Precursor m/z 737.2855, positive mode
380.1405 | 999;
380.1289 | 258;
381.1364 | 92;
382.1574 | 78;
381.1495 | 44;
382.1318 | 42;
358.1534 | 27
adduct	[2M+Na]+
formula	C19H20FN3O3
instrument	Bruker timsTOF Pro 2
collision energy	20 eV
ccs	259.6
